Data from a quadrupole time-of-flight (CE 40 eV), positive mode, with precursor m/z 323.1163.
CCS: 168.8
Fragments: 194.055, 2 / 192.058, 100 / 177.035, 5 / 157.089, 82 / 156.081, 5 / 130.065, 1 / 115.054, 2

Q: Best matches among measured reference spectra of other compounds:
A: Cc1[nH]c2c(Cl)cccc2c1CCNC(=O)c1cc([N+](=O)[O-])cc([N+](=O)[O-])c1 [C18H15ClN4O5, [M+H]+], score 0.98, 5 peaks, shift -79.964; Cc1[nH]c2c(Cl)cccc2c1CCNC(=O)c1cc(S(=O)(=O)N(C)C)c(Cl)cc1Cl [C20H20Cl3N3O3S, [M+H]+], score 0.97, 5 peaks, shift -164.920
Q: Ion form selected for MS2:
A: [M+H]+
Q: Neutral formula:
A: C16H19ClN2O3
Q: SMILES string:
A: Cn1cc(CCNC(=O)C2(O)CCOC2)c2ccc(Cl)cc21
